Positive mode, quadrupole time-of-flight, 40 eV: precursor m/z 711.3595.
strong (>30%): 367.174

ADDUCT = [2M+Na]+
FORMULA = C18H24N4O3
